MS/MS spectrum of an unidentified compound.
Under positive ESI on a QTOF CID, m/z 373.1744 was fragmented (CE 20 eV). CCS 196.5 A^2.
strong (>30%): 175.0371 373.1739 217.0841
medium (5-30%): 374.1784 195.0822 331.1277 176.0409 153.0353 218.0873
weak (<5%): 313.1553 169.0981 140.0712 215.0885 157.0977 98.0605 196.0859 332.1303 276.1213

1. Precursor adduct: [M+H]+
2. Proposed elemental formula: C18H23F3N2O3
3. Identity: 2-(6-oxopiperidin-2-yl)-N-{[4-(propan-2-yloxy)-2-(trifluoromethyl)phenyl]methyl}acetamide
4. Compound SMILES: CC(C)Oc1ccc(CNC(=O)CC2CCCC(=O)N2)c(C(F)(F)F)c1
